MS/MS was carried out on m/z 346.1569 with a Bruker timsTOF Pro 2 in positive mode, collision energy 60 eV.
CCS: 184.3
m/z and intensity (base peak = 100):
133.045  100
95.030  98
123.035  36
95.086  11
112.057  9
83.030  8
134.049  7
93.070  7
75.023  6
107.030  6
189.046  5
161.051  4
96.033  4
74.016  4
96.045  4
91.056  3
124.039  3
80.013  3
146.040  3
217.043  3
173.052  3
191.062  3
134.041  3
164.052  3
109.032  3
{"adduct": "[M+H]+", "neutral_mass": "345.1489", "precursor_ion": "C18H21FN3O3+", "fragments": "189.046 C10H6FN2O+; 95.086 C7H11+; 95.030 C6H4F+; 93.070 C7H9+; 75.023 C6H3+", "formula": "C18H20FN3O3", "rdbe": "10", "groups": "amide, benzene ring, aryl fluoride", "smiles": "CC1(CNC(=O)c2ccc(=O)n(-c3ccccc3F)n2)CCCCO1"}
